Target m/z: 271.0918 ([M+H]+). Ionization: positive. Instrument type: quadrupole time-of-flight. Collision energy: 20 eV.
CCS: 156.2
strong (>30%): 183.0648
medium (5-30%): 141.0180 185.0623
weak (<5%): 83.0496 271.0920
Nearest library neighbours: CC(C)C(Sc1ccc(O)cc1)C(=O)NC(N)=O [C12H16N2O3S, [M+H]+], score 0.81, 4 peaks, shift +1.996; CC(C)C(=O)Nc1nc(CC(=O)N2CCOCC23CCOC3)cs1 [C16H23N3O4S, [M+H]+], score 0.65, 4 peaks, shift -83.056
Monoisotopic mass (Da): 270.0838
Candidate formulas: C10H9F3N6 (+1.6 ppm), C9H16F2N2O3S (-1.7 ppm), C12H15FN2O2S (+2.6 ppm), C14H13F3O2 (-8.3 ppm); 29 CHNOPSFCl formulas within 10 ppm
Empirical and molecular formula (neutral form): C12H15FN2O2S
SMILES: CC(C)C(Sc1ccccc1F)C(=O)NC(N)=O
